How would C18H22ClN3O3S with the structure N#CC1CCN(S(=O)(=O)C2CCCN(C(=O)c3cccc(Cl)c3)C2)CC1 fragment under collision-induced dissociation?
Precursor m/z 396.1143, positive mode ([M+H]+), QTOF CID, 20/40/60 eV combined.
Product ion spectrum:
ABUNDANT (>30%): 111.000 [C6H4Cl+] 138.995 [C7H4ClO+] 222.069 [C12H13ClNO+]
LESS ABUNDANT (5-30%): 286.031 [C12H13ClNO3S+] 396.115 [C18H23ClN3O3S+]
